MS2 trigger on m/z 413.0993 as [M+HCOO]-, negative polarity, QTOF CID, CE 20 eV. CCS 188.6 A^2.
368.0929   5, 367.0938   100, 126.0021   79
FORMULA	C17H18F2N2O3S
FRAGMENTS	367.0938 C17H17F2N2O3S-, 126.0021 C5H4NOS-
SMILES	CN(Cc1ccc(OC(F)F)cc1)C(=O)CCNC(=O)c1ccsc1
